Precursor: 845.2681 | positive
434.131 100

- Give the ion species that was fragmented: [2M+Na]+
- From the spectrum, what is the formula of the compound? C19H20F3N3O4
- MS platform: Bruker timsTOF Pro 2
- Collision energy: 60 eV
- Collision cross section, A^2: 280.4
